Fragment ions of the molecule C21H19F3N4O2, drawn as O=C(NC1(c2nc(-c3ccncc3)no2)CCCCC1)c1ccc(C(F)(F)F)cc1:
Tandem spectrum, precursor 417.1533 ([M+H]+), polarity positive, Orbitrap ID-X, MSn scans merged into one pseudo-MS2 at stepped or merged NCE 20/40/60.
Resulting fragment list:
m/z 51.023;18 75.023;23 [C6H3+] 79.042;21 105.045;57 121.039;79 145.026;100 [C7H4F3+] 148.050;71 [C7H6N3O+] 173.021;41 [C8H4F3O+]
